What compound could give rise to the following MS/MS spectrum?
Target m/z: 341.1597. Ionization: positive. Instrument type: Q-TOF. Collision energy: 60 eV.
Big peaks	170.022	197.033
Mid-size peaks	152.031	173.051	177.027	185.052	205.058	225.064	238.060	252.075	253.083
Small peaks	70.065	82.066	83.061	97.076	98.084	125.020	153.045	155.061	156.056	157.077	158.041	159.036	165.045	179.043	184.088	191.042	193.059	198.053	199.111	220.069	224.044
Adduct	[M+H]+
Formula	C16H19F3N4O
Name	2-{4-[4-cyano-2-(trifluoromethyl)phenyl]piperazin-1-yl}-N-ethylacetamide
Smiles	C1CN(c2ccc(C#N)cc2C(F)(F)F)CCN1CC(=O)NCC
